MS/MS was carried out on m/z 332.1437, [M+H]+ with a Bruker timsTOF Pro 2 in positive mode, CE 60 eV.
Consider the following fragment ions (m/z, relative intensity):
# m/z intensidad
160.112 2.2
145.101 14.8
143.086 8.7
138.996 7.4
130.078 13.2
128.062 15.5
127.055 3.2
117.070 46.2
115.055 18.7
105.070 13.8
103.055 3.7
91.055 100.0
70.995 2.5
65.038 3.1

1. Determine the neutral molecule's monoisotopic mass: 331.1354
2. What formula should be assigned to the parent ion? C17H22N3O2S+
3. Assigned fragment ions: 117.070 C9H9+; 115.055 C9H7+; 91.055 C7H7+
4. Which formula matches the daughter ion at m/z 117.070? C9H9+
5. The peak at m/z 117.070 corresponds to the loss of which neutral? C8H13N3O2S
6. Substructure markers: 91.055 = benzyl/tropylium
7. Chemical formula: C17H21N3O2S
8. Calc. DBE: 9
9. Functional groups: methoxy, urea, benzene ring, pyrrolidine, thiazole
10. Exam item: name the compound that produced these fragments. 3-benzyl-N-[4-(methoxymethyl)-1,3-thiazol-2-yl]pyrrolidine-1-carboxamide
11. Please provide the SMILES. COCc1csc(NC(=O)N2CCC(Cc3ccccc3)C2)n1
